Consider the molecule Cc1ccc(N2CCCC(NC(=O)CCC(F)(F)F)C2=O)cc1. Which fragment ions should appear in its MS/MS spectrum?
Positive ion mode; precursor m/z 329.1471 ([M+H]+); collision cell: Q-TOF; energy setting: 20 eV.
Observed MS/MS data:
Ion m/z | int | annotation
--- | --- | ---
120.0814 | 3 | 
160.1125 | 19 | C11H14N+
187.1233 | 4 | C12H15N2+
188.1081 | 2 | 
205.1341 | 100 | 
311.1372 | 20 | C16H18F3N2O+
329.1480 | 79 | C16H20F3N2O2+
CCS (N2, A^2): 174.1
